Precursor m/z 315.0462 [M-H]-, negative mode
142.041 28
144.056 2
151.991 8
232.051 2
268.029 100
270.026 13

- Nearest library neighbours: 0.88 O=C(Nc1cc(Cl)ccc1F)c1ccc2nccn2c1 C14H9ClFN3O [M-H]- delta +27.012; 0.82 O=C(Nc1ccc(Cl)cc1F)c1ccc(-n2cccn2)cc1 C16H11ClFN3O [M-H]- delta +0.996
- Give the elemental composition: C15H10ClFN4O
- Candidate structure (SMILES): c1(F)cc(Cl)ccc1NC(=O)c1ccc(-n2cncn2)cc1
- Instrument: Bruker timsTOF Pro 2
- Which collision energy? 40 eV
- CCS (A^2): 171.2
